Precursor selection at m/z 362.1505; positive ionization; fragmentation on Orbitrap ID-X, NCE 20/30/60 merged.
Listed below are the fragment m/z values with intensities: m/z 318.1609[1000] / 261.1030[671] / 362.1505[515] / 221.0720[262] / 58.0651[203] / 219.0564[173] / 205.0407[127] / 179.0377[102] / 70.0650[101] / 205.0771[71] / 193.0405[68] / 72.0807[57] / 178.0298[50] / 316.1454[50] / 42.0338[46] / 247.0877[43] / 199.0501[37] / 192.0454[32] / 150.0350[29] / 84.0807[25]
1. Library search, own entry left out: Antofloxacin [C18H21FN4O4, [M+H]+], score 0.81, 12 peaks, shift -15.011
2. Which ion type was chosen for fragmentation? [M+H]+
3. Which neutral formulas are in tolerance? C14H24F4NO3P (+0.6 ppm), C18H20FN3O4 (-1.6 ppm), C12H28ClN3O5S (-1.7 ppm), C9H19F4N9S (+3.3 ppm), C15H20N7O2P (+4.5 ppm); 40 CHNOPSFCl formulas within 5 ppm
4. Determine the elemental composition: C18H20FN3O4
5. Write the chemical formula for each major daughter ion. 318.1609 C17H21FN3O2+; 261.1030 C14H14FN2O2+; 221.0720 C11H10FN2O2+; 219.0564 C11H8FN2O2+; 58.0651 C3H8N+
6. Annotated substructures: carboxylic acid; tertiary amine; aniline nitrogen; benzene ring; pyridine; piperazine; aryl fluoride
7. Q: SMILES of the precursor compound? CC1COc2c(N3CCN(C)CC3)c(F)cc3c(=O)c(C(=O)O)cn1c23
8. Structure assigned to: Levofloxacin
9. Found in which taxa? Streptomyces hygroscopicus
